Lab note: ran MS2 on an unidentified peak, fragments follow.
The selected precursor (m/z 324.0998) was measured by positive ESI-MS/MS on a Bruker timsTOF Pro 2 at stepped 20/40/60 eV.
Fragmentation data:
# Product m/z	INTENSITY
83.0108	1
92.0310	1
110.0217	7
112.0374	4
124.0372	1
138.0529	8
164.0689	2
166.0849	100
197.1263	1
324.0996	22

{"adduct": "[M+H]+", "formula": "C12H16F3N3O2S", "smiles": "CN(C(=O)c1csc(=O)[nH]1)C1CCN(CC(F)(F)F)CC1"}
